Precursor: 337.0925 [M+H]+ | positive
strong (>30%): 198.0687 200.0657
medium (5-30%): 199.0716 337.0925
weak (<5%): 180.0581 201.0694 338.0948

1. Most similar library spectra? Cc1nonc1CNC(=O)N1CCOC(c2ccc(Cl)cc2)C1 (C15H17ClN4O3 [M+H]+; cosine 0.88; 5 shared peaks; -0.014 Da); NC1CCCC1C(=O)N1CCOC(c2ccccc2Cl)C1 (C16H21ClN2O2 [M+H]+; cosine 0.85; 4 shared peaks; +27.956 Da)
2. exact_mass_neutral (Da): 336.0852
3. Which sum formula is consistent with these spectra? C14H16ClF3N2O2
4. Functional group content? urea, benzene ring, morpholine, trifluoromethyl, aryl chloride
5. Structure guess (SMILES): CC(NC(=O)N1CCOC(c2ccc(Cl)cc2)C1)C(F)(F)F
6. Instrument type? Bruker timsTOF Pro 2
7. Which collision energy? 20 eV
8. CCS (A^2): 173.2
